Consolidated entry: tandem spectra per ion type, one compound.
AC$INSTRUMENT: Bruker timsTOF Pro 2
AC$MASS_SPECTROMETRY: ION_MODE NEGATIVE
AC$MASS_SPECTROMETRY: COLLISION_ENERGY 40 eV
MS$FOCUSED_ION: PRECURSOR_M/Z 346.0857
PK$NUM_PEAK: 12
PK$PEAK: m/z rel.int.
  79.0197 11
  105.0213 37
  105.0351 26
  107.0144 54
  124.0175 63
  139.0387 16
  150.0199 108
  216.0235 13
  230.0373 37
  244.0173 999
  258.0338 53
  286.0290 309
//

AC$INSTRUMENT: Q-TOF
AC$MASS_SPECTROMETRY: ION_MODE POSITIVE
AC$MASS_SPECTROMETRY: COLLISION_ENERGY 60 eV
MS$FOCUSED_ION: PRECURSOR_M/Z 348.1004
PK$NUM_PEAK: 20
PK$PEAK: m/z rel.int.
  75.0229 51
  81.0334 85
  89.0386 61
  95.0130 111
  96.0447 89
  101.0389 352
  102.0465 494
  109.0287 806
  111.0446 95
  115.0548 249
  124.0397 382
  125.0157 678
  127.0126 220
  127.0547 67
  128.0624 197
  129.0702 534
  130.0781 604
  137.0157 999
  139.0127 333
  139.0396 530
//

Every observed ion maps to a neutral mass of 347.0930 from 346.0857 as [M-H]-, 347.0931 from 348.1004 as [M+H]+.
formula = C18H18ClNO4
fragments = from the [M+H]+ precursor, 137.0157 C8H6Cl+, 130.0781 C10H10+, 129.0702 C10H9+, 125.0157 C7H6Cl+, 109.0287 C6H5O2+
smiles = COC(=O)Cc1occc1C(=O)NC1(c2ccc(Cl)cc2)CCC1
